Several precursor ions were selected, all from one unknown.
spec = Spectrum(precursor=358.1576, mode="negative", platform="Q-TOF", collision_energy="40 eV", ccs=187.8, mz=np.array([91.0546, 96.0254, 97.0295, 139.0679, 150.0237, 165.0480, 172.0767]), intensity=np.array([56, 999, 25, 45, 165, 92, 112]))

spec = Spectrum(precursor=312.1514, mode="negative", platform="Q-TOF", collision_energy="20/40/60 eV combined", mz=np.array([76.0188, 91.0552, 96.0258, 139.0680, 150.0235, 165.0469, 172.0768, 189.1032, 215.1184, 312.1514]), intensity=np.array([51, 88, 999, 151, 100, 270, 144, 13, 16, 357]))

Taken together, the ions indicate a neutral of 313.1594 from 358.1576 as [M+HCOO]-, 313.1587 from 312.1514 as [M-H]-.
Q: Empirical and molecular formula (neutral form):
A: C18H20FN3O
Q: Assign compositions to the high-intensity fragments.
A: from the [M+HCOO]- precursor, 172.0767 C11H10NO-; 165.0480 C8H6FN2O-; 150.0237 C7H3FN2O-; 96.0254 C5H3FN-; 91.0546 C7H7-
Q: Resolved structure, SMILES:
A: CC(NC(=O)NCC1CC1c1ccccc1)c1cncc(F)c1
Q: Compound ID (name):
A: 1-[(1S)-1-(5-fluoropyridin-3-yl)ethyl]-3-{[(1RS,2RS)-2-phenylcyclopropyl]methyl}urea
